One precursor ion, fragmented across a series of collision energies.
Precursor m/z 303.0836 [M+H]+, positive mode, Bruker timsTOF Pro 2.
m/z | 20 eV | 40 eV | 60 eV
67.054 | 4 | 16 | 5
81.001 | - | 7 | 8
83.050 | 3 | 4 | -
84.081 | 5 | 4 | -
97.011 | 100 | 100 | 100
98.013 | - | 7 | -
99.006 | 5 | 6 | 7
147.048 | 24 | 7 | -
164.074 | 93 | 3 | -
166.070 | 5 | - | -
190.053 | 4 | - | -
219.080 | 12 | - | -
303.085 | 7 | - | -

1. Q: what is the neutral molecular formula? C12H18N2O3S2
2. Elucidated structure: CS(=O)(=O)CC1(CNC(=O)NCc2cccs2)CC1
3. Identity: 3-{[1-(methanesulfonylmethyl)cyclopropyl]methyl}-1-[(thiophen-2-yl)methyl]urea
